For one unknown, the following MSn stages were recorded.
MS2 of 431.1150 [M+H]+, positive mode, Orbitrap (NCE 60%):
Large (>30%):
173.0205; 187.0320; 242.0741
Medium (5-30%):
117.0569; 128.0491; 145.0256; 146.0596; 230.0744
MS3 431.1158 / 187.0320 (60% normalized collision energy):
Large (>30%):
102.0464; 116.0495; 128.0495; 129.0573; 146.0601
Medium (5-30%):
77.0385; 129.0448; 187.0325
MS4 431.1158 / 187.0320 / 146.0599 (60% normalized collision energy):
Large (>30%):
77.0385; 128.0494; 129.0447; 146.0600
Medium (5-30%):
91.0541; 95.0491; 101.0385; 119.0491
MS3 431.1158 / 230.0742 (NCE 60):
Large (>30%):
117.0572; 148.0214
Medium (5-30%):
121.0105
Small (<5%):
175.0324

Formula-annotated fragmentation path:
C21H18F3N4OS+, minus C9H6F3NO gives C12H12N3S+
{"formula": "C21H17F3N4OS", "smiles": "CCc1nn2c(CNC(=O)c3ccc(C(F)(F)F)cc3)c(-c3ccccc3)nc2s1", "name": "N-({2-ETHYL-6-PHENYLIMIDAZO[2,1-B][1,3,4]THIADIAZOL-5-YL}METHYL)-4-(TRIFLUOROMETHYL)BENZAMIDE"}
